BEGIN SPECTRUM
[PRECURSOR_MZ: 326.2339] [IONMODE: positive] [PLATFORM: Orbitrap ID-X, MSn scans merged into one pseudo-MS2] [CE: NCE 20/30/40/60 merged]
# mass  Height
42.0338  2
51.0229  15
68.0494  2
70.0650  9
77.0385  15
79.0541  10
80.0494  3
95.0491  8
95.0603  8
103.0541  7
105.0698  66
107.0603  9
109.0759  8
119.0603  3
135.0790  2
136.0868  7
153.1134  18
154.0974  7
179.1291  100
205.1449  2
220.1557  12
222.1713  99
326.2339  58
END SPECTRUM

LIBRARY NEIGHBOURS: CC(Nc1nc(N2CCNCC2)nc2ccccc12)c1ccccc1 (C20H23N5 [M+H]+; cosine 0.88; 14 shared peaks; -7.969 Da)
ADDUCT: [M+H]+
FORMULA: C19H27N5
FRAGMENTS: 222.1713 C11H20N5+, 179.1291 C9H15N4+, 153.1134 C7H13N4+, 105.0698 C8H9+, 77.0385 C6H5+
SMILES: Cc1cc(N(C)C)nc(N2CCN(C(C)c3ccccc3)CC2)n1
